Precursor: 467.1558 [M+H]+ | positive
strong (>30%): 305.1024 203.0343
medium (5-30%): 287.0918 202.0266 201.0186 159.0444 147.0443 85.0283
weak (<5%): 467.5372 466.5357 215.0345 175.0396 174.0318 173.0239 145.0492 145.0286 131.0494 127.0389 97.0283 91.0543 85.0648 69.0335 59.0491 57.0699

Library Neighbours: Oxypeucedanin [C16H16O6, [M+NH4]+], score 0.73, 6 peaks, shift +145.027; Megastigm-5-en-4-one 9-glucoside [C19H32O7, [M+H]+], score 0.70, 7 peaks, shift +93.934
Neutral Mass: 466.1475
Candidate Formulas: C21H30ClF3N2S2 (-1.2 ppm), C22H26O11 (+2.2 ppm), C20H28F2O8S (+2.6 ppm), C16H28F2O13 (-2.7 ppm), C27H22N4O2S (+4.7 ppm); 159 CHNOPSFCl formulas within 5 ppm
Formula: C22H26O11
Fragments: 305.1024 C16H17O6+; 287.0918 C16H15O5+; 203.0343 C11H7O4+; 202.0266 C11H6O4+; 201.0186 C11H5O4+; 159.0444 C10H7O2+; 85.0283 C4H5O2+; 59.0491 C3H7O+
Class: Coumarins and derivatives / Furanocoumarins
Smiles: CC(C)(OC1OC(CO)C(O)C(O)C1O)C(O)COc1c2ccoc2cc2oc(=O)ccc12
Reported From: Prangos pabularia
Instrument: Orbitrap ID-X
Collision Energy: NCE 20/45/60 merged
